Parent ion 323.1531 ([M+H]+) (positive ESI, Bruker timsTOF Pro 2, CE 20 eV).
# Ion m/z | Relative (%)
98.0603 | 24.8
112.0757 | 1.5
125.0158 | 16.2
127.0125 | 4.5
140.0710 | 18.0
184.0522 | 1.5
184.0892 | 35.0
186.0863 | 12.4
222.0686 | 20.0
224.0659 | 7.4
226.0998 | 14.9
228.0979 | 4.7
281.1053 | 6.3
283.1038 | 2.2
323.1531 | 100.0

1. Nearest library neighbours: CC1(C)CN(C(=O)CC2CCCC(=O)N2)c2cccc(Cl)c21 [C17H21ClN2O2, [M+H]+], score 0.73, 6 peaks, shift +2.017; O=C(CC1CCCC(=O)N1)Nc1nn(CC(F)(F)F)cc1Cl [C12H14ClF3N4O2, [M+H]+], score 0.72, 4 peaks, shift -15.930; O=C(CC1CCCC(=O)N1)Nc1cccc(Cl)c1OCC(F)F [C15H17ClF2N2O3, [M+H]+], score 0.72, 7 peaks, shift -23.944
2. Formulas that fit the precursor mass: C14H24ClFN2O3 (-0.4 ppm), C13H16F2N8 (-2.4 ppm), C17H23ClN2O2 (+3.2 ppm), C11H22N4O7 (-9.4 ppm), C14H23FO7 (+9.4 ppm); 39 CHNOPSFCl formulas within 10 ppm
3. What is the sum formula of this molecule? C17H23ClN2O2
4. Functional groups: amide, lactam, benzene ring, aryl chloride
5. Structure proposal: CC(C)N(Cc1cccc(Cl)c1)C(=O)CC1CCCC(=O)N1
